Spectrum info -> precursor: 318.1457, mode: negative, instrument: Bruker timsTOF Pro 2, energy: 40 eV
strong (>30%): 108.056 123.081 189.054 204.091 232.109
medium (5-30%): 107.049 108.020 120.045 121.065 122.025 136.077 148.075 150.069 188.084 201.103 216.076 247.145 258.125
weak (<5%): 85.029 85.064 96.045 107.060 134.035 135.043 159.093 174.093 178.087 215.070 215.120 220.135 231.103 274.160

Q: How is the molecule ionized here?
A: [M-H]-
Q: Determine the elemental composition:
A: C16H21N3O4
Q: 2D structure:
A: Cc1oc(C(C)C)cc1C(=O)Nc1cnn(C(C)(C)C(=O)O)c1
